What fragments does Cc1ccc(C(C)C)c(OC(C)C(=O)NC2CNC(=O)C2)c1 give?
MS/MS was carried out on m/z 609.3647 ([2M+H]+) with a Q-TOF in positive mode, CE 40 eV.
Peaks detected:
Ion m/z: 84.0441, 180.1007, 177.1244, 305.1865, 135.0805, 222.1512, 113.0724, 101.0715, 177.1274
RelativeIntensity: 999, 491, 296, 243, 206, 179, 87, 78, 43
label: C4H6NO+, C10H14NO2+, -, C17H25N2O3+, C9H11O+, -, C5H9N2O+, C4H9N2O+, C12H17O+
